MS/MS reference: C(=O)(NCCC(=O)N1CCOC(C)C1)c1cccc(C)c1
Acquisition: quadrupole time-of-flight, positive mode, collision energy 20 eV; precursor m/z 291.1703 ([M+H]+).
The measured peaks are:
strong (>30%): 119.050 [C8H7O+] 190.087 [C11H12NO2+]
medium (5-30%): 102.092 [C5H12NO+] 148.076 [C9H10NO+] 156.103 [C8H14NO2+] 291.171 [C16H23N2O3+]
